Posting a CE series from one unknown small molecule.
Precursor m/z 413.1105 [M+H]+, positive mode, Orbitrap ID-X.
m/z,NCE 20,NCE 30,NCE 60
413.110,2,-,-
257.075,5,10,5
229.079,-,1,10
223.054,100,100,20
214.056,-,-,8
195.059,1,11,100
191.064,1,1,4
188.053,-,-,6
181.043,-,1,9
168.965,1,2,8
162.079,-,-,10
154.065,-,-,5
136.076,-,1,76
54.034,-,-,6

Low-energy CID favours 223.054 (C10H11N2O2S+), whereas high-energy CID favours 195.059 (C9H11N2OS+).
- Assigned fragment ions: 257.075 C14H13N2OS+; 223.054 C10H11N2O2S+; 195.059 C9H11N2OS+; 136.076 C8H10NO+
- Formula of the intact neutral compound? C20H20N4O2S2
- Which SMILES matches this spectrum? Cc1nc(-c2ccccc2NC(=O)CC2CSc3nc(C)c(C)c(=O)n32)cs1
